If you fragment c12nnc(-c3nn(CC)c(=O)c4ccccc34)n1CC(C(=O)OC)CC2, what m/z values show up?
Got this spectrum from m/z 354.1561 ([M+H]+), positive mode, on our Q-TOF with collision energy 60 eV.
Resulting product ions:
over 30% | 130.0303 [C8H4NO+] / 172.0512 / 238.0980 / 266.1042 [C14H12N5O+]
5 to 30% | 103.0544 / 198.0674 / 227.0809 / 236.0821
CCS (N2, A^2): 184.3
